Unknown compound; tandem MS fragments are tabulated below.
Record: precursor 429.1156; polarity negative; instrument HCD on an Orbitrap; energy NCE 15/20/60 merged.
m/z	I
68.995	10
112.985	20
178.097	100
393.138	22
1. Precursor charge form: [M+Cl]-
2. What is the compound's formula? C18H23FN4O3S
3. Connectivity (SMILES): Cc1cc(S(=O)(=O)NCCOc2cc(N3CCCCC3)ncn2)ccc1F
